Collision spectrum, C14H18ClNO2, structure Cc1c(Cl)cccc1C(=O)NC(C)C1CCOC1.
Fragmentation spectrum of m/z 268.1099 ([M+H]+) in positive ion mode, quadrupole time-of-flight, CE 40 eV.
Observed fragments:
strong (>30%): 125.016 153.011
medium (5-30%): 89.039
weak (<5%): 99.000
